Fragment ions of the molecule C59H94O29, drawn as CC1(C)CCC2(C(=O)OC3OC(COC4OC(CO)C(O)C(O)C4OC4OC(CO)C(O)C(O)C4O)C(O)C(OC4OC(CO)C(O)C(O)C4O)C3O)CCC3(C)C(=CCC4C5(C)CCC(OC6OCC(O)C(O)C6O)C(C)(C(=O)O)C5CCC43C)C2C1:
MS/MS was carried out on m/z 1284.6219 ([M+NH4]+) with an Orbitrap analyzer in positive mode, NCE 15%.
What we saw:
strong (>30%): 325.113
medium (5-30%): 145.050 163.060 295.103 441.336
